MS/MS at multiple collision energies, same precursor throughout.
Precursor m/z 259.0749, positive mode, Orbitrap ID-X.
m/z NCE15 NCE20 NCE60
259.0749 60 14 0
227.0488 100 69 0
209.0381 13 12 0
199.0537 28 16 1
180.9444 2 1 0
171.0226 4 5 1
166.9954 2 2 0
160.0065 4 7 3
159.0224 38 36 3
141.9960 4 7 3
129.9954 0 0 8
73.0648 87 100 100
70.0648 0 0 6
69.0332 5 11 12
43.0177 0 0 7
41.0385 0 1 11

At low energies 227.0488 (C9H11N2O3S+) dominates the spectrum; 73.0648 (C4H9O+) does so at high energies.
adduct	[M+H]+
fragments	227.0488 C9H11N2O3S+, 209.0381 C9H9N2O2S+, 199.0537 C8H11N2O2S+, 159.0224 C5H7N2O2S+, 73.0648 C4H9O+, 69.0332 C4H5O+, 41.0385 C3H5+
formula	C10H14N2O4S
smiles	COC(C)(C)C(=O)NCc1nc(C(=O)O)cs1
